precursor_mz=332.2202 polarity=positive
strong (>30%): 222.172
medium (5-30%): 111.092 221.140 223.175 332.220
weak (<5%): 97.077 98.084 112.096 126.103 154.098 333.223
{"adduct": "[M+H]+", "formula": "C16H25N7O", "fragments": "222.172 C11H20N5+, 221.140 C11H17N4O+, 111.092 C6H11N2+", "smiles": "CCc1nnc(CN2CCN(C)C(c3nc(C4CC4)no3)C2)n1C", "name": "2-(3-cyclopropyl-1,2,4-oxadiazol-5-yl)-4-[(5-ethyl-4-methyl-4H-1,2,4-triazol-3-yl)methyl]-1-methylpiperazine", "instrument": "Bruker timsTOF Pro 2", "collision_energy": "20 eV", "ccs": "177.9"}
